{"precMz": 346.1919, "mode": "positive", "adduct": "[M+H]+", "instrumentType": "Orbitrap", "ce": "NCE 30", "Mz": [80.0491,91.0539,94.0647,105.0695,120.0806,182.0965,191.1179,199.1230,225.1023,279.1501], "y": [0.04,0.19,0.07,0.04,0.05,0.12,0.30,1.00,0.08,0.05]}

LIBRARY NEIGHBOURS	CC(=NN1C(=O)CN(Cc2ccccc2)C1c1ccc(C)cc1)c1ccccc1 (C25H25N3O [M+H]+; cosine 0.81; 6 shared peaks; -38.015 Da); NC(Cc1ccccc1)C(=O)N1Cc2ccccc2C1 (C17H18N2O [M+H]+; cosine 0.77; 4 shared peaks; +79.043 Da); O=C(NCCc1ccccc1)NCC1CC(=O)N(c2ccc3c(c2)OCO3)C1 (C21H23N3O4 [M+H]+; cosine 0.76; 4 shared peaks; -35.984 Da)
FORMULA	C22H23N3O
FRAGMENTS	225.1023 C14H13N2O+; 199.1230 C13H15N2+; 191.1179 C11H15N2O+; 182.0965 C13H12N+; 91.0539 C7H7+
GROUPS	urea, benzene ring
SMILES	Cc1ccc(NC(=O)N2CCn3cccc3C2c2ccccc2)cc1C
